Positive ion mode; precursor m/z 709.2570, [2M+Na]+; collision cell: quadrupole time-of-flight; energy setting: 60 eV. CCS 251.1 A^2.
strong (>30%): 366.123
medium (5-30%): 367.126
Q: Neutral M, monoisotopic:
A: 343.1332
Q: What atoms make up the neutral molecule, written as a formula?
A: C18H18FN3O3
Q: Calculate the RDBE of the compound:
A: 11
